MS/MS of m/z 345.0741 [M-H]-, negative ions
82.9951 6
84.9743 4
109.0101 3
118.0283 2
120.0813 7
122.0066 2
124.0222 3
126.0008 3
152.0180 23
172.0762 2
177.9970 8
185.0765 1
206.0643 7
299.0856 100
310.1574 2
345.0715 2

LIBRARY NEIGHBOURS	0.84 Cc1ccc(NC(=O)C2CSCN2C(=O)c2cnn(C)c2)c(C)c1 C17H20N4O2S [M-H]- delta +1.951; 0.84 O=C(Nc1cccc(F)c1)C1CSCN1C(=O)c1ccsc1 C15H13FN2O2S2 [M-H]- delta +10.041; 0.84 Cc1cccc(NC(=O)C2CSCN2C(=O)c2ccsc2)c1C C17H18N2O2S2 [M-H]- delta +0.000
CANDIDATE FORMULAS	C17H18N2O2S2 (+1.2 ppm), C19H19ClO2S (+5.6 ppm), C9H19FN4O5S2 (+9.5 ppm); 109 CHNOPSFCl formulas within 10 ppm
FORMULA	C17H18N2O2S2
GROUPS	amide; thioether; benzene ring; thiophene
SMILES	c1(C)cc(C)ccc1NC(=O)C1CSCN1C(=O)c1ccsc1
INSTRUMENT	Bruker timsTOF Pro 2
COLLISION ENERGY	20/40/60 eV combined
CCS	189.0
